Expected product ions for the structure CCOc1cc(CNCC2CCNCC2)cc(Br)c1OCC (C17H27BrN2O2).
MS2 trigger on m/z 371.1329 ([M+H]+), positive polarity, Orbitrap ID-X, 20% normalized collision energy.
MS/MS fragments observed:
<pre>
98.0964 <31> <C6H12N+>
228.9859 <26> <C9H10BrO2+>
257.0169 <100> <C11H14BrO2+>
371.1327 <6> <C17H28BrN2O2+>
</pre>
